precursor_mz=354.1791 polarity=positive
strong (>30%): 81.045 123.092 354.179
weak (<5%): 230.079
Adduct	[M+H]+
Formula	C18H22F3N3O
Fragments	123.092 C7H11N2+; 81.045 C4H5N2+
Rdbe	8
Name	1-{[1-(propan-2-yl)-1H-pyrazol-3-yl]methyl}-5-[2-(trifluoromethyl)phenyl]pyrrolidin-3-ol
Smiles	CC(C)n1ccc(CN2CC(O)CC2c2ccccc2C(F)(F)F)n1
Instrument	Bruker timsTOF Pro 2
Collision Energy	20/40/60 eV combined
Ccs	177.7
